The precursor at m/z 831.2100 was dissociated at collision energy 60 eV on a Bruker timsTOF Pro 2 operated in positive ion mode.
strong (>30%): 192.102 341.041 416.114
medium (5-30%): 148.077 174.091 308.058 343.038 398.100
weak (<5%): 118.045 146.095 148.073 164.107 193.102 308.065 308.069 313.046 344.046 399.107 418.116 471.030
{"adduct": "[2M+H]+", "formula": "C20H21N3O3S2", "fragments": "341.041 C17H13N2O2S2+; 192.102 C11H14NO2+; 174.091 C11H12NO+; 148.077 C9H10NO+", "rdbe": "12", "groups": "amide; alcohol; thioether; benzene ring; thiophene; pyrimidine", "smiles": "c12c(sc3nc(SCc4ccc(C(=O)NCCCO)cc4)[nH]c(=O)c13)CCC2"}
